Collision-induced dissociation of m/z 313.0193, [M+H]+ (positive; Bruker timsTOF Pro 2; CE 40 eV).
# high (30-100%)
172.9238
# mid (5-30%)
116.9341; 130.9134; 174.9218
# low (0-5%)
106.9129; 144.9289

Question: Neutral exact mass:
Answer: 312.0110
Question: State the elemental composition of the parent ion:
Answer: C12H14BrN2O3+
Question: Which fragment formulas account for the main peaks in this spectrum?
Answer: 172.9238 C5H2BrO2+, 116.9341 C3H2Br+
Question: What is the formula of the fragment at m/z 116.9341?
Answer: C3H2Br+
Question: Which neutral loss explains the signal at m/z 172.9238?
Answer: C7H12N2O
Question: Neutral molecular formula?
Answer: C12H13BrN2O3
Question: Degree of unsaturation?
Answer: 7
Question: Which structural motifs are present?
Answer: amide, lactam, piperidine, furan, aryl bromide
Question: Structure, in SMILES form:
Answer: O=C1NCC2C1CCCN2C(=O)c1ccoc1Br
